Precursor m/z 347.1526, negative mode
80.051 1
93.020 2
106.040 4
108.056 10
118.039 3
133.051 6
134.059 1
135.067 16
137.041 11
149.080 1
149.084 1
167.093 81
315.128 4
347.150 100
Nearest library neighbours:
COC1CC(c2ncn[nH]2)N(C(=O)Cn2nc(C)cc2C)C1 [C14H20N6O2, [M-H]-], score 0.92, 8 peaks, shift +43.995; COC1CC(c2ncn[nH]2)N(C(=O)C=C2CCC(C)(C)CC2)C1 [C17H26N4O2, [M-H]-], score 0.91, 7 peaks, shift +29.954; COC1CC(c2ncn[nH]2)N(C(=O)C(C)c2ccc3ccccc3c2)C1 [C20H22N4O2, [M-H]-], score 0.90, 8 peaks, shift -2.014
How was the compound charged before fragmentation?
[M-H]-
Which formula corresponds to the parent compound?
C17H21FN4O3
State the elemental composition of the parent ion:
C17H20FN4O3-
Best-matching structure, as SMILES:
COc1ccc(CCC(=O)N2CC(OC)CC2c2ncn[nH]2)cc1F
Proper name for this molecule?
3-(3-fluoro-4-methoxyphenyl)-1-[(2S,4R)-4-methoxy-2-(1H-1,2,4-triazol-5-yl)pyrrolidin-1-yl]propan-1-one
Which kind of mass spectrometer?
Bruker timsTOF Pro 2
Energy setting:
20/40/60 eV combined
CCS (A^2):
201.9
